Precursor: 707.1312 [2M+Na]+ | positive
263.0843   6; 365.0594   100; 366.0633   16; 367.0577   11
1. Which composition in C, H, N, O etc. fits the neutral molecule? C14H18N2O4S2
2. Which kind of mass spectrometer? Bruker timsTOF Pro 2
3. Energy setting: 40 eV
4. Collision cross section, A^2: 247.0
